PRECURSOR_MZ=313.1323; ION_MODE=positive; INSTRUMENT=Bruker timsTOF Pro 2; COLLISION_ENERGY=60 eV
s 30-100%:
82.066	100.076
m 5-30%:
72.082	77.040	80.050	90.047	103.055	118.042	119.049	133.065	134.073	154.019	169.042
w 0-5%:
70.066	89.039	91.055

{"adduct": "[M+H]+", "formula": "C15H21ClN2O3", "smiles": "Clc1cc(OC)ccc1CCNC(=O)C1NCCOC1C"}
